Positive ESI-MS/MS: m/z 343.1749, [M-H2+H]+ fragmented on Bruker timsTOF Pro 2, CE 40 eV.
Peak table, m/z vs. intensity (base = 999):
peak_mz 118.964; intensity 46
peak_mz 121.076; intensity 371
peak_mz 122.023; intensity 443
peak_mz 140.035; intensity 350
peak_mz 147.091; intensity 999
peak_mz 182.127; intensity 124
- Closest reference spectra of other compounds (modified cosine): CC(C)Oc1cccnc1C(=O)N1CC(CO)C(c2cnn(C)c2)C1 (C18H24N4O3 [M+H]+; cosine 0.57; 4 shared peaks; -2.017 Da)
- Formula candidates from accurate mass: C15H30F2O4S (0.0 ppm), C16H23F3N4O (+2.5 ppm), C18H24N4O3 (-4.6 ppm), C13H27F3N4OS (-7.2 ppm); 44 CHNOPSFCl formulas within 10 ppm
- Which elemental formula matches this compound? C18H24N4O3
- Structural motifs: amide; alcohol; pyridine; pyrrolidine; pyrazole
- Propose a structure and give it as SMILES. CC(C)Oc1ccc(C(=O)N2CC(CO)C(c3cnn(C)c3)C2)nc1
- Compound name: [(3S,4R)-4-(1-methyl-1H-pyrazol-4-yl)-1-[5-(propan-2-yloxy)pyridine-2-carbonyl]pyrrolidin-3-yl]methanol
